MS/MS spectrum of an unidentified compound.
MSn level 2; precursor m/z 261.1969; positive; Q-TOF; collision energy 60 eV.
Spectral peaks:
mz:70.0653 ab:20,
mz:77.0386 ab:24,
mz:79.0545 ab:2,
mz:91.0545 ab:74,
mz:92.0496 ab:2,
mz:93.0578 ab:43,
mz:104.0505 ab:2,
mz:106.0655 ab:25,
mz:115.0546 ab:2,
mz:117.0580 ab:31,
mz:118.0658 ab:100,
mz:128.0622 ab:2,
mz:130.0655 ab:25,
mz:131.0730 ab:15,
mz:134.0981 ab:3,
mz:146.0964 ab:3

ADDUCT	[M+H]+
NEUTRAL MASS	260.1889
PRECURSOR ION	C16H25N2O+
FRAGMENTS	130.0655 C9H8N+, 118.0658 C8H8N+, 117.0580 C8H7N+, 106.0655 C7H8N+, 93.0578 C6H7N+, 91.0545 C7H7+, 77.0386 C6H5+, 70.0653 C4H8N+
DIAGNOSTIC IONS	77.0386 = phenyl; 70.0653 = pyrrolinium (proline/pyrrolidine immonium)
FORMULA	C16H24N2O
RDBE	6
GROUPS	amide, aniline nitrogen, benzene ring, pyrrolidine
SMILES	CC(C)(C)CC(=O)N1CCC(Nc2ccccc2)C1
